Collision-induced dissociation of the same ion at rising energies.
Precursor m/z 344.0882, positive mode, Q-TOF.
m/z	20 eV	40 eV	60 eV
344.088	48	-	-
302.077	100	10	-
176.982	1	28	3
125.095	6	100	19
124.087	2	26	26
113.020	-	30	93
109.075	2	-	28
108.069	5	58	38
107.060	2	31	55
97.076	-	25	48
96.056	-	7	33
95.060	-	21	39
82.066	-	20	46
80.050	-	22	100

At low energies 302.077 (C12H14F2N3O2S+) dominates the spectrum; 80.050 (C5H6N+) does so at high energies.
{"adduct": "[M+H]+", "fragments": "302.077 C12H14F2N3O2S+, 176.982 C6H3F2O2S+, 124.087 C6H10N3+, 113.020 C6H3F2+, 109.075 C6H9N2+, 108.069 C6H8N2+, 107.060 C6H7N2+, 97.076 C5H9N2+", "formula": "C14H15F2N3O3S", "smiles": "C1CC(c2noc(C)n2)CCN1S(=O)(=O)c1ccc(F)c(F)c1"}
